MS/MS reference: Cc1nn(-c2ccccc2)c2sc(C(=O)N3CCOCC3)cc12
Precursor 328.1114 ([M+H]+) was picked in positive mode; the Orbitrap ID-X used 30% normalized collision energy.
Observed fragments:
peak         Mass         abundance
1            70.0283      5
2            91.0538      6
3            114.0545     12
4            213.0481     4
5            241.0429     100
6            328.1118     16
